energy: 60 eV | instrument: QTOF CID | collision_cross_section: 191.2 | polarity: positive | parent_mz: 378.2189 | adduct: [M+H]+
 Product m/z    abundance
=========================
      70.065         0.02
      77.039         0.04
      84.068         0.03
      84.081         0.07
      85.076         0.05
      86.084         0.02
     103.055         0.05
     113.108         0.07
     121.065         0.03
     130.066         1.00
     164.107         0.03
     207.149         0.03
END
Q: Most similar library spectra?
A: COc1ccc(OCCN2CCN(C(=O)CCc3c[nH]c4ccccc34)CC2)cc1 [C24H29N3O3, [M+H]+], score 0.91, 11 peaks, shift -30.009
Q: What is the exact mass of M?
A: 377.2103
Q: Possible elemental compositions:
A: C18H30F3N3S (+1.0 ppm), C17H32ClF4NO (+2.0 ppm), C15H32ClN7S (-3.2 ppm), C23H27N3O2 (+3.4 ppm), C17H29F6NO (-9.8 ppm); 44 CHNOPSFCl formulas within 10 ppm
Q: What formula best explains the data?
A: C23H27N3O2
Q: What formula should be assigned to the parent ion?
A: C23H28N3O2+
Q: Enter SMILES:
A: O=C(CCc1c[nH]c2ccccc12)N1CCN(CCOc2ccccc2)CC1
Q: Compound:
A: 3-(1H-indol-3-yl)-1-[4-(2-phenoxyethyl)piperazin-1-yl]propan-1-one
